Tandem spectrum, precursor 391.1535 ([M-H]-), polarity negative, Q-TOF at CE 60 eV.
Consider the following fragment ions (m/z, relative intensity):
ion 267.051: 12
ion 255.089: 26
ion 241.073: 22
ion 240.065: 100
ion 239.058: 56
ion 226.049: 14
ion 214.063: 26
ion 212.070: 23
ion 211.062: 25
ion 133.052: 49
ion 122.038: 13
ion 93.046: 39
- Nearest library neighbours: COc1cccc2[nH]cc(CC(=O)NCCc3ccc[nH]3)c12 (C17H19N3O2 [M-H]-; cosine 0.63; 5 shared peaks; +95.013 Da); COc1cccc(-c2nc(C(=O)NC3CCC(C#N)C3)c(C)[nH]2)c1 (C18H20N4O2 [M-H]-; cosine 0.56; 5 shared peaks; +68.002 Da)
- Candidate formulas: C20H20N6O3 (+2.8 ppm), C12H25ClN10OS (-3.6 ppm), C14H31Cl2FN4OS (+7.2 ppm); 128 CHNOPSFCl formulas within 10 ppm
- Assigned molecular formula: C20H20N6O3
- Functional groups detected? amide; methoxy; benzene ring; pyridine
- Tentative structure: COc1ccc(C2C(C(=O)Nc3ccccn3)=C(C)Nc3ncnn32)cc1OC
